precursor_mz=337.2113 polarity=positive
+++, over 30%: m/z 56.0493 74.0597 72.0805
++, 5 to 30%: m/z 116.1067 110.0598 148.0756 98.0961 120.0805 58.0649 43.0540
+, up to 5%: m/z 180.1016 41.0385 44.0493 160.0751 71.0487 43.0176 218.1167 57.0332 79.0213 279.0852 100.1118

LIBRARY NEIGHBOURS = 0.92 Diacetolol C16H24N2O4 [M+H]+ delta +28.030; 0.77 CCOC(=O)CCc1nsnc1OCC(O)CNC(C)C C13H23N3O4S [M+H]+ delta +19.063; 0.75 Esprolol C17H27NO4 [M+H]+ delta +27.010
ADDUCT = [M+H]+
NEUTRAL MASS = 336.2049
FORMULA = C18H28N2O4
PRECURSOR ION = C18H29N2O4+
CLASS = Organooxygen compounds / Carbonyl compounds
SMILES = CCCC(=O)Nc1ccc(OCC(O)CNC(C)C)c(C(C)=O)c1
NAME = acebutolol
INSTRUMENT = Orbitrap ID-X
COLLISION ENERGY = NCE 60%
